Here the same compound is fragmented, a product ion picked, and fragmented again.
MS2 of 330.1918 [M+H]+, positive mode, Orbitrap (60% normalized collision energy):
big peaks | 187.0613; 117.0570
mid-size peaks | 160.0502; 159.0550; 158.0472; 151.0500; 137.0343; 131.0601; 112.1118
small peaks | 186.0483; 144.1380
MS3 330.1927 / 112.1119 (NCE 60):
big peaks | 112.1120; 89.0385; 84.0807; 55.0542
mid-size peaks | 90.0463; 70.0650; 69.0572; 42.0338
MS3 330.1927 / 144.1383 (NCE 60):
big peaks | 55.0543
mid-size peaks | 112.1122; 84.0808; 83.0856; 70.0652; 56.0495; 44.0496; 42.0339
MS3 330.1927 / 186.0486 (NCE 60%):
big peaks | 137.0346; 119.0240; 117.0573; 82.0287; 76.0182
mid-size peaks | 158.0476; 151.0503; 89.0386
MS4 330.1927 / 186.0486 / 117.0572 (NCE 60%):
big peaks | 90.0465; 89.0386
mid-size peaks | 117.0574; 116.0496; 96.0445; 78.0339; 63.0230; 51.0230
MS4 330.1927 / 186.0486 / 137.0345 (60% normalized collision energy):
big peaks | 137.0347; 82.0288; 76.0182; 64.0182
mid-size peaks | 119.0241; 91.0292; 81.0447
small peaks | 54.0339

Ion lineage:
C17H24N5O2+, minus C10H10N4O2 gives C7H14N+
C17H24N5O2+, minus C9H6N4O gives C8H18NO+
FORMULA	C17H23N5O2
SMILES	COCC1(C)CCN(C(=O)Nc2ccc(-n3cccn3)nc2)CC1
